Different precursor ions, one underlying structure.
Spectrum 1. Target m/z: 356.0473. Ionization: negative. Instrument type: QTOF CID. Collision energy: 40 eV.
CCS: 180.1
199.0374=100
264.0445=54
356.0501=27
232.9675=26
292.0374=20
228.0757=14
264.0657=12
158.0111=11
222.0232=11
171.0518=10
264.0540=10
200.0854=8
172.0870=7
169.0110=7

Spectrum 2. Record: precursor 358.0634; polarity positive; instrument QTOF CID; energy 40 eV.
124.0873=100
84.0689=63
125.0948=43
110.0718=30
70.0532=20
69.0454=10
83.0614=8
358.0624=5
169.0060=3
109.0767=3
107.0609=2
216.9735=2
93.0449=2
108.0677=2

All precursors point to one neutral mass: 357.0546 from 356.0473 as [M-H]-, 357.0561 from 358.0634 as [M+H]+.
Question: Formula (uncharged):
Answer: C14H16ClN3O4S
Question: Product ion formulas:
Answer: from the [M+H]+ precursor, 124.0873 C6H10N3+, 110.0718 C5H8N3+, 83.0614 C4H7N2+
Question: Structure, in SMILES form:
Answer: CCc1nn(C)cc1NS(=O)(=O)c1cc2c(cc1Cl)OCCO2
Question: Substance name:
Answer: 7-chloro-N-(3-ethyl-1-methyl-1H-pyrazol-4-yl)-2,3-dihydro-1,4-benzodioxine-6-sulfonamide
